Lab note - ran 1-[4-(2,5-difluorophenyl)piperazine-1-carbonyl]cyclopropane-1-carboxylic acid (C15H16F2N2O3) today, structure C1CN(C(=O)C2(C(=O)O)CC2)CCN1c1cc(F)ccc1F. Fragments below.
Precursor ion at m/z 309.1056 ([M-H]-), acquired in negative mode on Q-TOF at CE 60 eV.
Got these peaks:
m [5-30%]:
108.024 [C6H3FN-]	110.040 [C6H5FN-]	114.034 [C8H4N-]	127.035 [C7H5F2-]	136.021	148.044 [C8H5FN2-]	175.068 [C10H8FN2-]	176.052
s [>30%]:
83.049 [C5H7O-]	93.014 [C6H2F-]	110.060 [C6H8NO-]	113.020 [C6H3F2-]	128.032 [C6H4F2N-]	134.041 [C8H5FN-]	135.035	149.052 [C8H6FN2-]
